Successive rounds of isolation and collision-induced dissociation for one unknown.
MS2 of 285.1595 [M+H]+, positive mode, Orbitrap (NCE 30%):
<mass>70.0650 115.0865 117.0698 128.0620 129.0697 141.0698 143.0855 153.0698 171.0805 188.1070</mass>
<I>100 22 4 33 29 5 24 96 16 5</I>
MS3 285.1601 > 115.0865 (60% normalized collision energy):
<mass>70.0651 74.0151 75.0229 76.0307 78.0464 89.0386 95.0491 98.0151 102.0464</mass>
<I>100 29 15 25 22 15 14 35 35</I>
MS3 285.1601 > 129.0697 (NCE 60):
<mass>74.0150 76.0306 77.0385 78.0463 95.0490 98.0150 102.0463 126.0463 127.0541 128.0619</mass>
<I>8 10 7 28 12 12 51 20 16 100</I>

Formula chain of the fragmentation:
C17H21N2O2+ -(C12H10O)-> C5H11N2O+
C17H21N2O2+ -(C7H12N2O2)-> C10H9+
{"formula": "C17H20N2O2", "smiles": "C#CCOC1Cc2ccccc2C1NC(=O)C1CCCN1"}
